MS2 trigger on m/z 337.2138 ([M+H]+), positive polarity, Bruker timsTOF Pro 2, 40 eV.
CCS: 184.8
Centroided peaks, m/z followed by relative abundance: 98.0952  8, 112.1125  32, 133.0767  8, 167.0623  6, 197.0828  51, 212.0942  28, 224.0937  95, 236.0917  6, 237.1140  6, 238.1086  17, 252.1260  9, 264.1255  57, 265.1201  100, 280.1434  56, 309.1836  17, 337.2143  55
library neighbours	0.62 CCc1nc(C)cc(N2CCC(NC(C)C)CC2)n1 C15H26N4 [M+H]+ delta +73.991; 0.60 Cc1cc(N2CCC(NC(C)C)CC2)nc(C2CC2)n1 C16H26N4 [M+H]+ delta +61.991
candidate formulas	C19H24N6 (+0.8 ppm), C11H25F5N6 (+1.3 ppm), C23H28O2 (-7.2 ppm); 25 CHNOPSFCl formulas within 10 ppm
formula	C19H24N6
precursor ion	C19H25N6+
smiles	CCN(CC)C1CCN(c2ccc3nnc(-c4ccccc4)n3n2)C1
